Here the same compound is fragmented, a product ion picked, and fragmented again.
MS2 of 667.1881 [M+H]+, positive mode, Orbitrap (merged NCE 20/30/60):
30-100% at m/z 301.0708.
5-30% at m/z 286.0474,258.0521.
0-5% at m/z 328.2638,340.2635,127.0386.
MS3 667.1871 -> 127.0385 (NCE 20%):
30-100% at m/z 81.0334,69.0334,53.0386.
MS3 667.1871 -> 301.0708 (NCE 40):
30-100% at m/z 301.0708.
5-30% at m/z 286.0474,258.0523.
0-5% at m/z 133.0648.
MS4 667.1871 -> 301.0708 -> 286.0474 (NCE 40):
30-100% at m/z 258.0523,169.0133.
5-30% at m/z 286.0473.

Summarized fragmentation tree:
C30H35O17+ -(C24H28O14)-> C6H7O3+
C30H35O17+ -(C14H22O11)-> C16H13O6+ -(CH3)-> C15H10O6+
Q: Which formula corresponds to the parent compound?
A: C30H34O17
Q: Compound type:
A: Flavonoids / Flavonoid glycosides
Q: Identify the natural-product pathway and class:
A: Shikimates and Phenylpropanoids > Flavonoids > Flavones
Q: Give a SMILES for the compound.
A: Oc1c(OC2OC(CO)C(O)C(O)C2OC2OC(COC(C)=O)C(O)C(O)C2O)cc(O)c2c(=O)cc(-c3ccc(OC)cc3)oc12
Q: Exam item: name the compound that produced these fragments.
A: 7-[2-O-(6-O-Acetyl-beta-D-allopyranosyl)-beta-D-glucopyranosyloxy]-5,8-dihydroxy-4'-methoxyflavone
